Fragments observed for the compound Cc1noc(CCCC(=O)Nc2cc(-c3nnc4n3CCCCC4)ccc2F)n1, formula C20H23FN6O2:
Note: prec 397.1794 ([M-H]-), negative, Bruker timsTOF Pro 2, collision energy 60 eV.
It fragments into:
(135.037, 43)  (157.041, 83)  (190.066, 59)  (203.075, 12) [C10H8FN4-]  (216.082, 11)  (243.104, 10) [C13H12FN4-]  (245.122, 100) [C13H14FN4-]  (267.125, 36) [C15H15N4O-]
Collision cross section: 204.2
